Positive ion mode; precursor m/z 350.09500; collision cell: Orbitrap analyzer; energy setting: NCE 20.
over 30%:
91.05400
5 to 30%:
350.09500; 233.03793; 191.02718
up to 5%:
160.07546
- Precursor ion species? [M+H]+
- Possible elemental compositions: C14H16ClN7S (+0.2 ppm), C16H13F2N3O4 (+0.9 ppm), C9H13F2N9O2S (-1.1 ppm), C19H15N3O2S (-2.2 ppm), C13H26Cl2FNS2 (+2.7 ppm); 51 CHNOPSFCl formulas within 5 ppm
- Proposed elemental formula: C19H15N3O2S
- Label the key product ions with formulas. 191.02718 C9H7N2OS+, 91.05400 C7H7+
- What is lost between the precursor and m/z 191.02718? C10H9NO
- Structure, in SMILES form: Cc1cccc2sc(N(Cc3ccccc3)C(=O)c3ccno3)nc12
